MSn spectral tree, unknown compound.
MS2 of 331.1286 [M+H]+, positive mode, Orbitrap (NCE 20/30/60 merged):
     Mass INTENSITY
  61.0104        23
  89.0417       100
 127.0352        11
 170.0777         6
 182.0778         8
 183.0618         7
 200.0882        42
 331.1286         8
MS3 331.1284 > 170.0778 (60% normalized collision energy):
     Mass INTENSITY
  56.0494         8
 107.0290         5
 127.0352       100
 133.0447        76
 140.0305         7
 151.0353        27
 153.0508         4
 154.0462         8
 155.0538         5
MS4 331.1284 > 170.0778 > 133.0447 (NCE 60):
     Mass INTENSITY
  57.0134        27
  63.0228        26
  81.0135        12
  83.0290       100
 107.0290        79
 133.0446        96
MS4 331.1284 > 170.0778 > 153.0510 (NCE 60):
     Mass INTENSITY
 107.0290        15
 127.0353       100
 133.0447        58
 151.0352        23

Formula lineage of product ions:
C15H21F2N2O2S+ -(C6H11NO2S)-> C9H10F2N+ -(FH4N)-> C9H6F+
C15H21F2N2O2S+ -(C6H11NO2S)-> C9H10F2N+ -(H3N)-> C9H7F2+
Neutral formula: C15H20F2N2O2S. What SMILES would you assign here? C(SC)C(C)NC(=O)NC1CCOC1c1ccc(F)c(F)c1. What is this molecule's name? rac-1-[(2R,3S)-2-(3,4-difluorophenyl)oxolan-3-yl]-3-[1-(methylsulfanyl)propan-2-yl]urea.
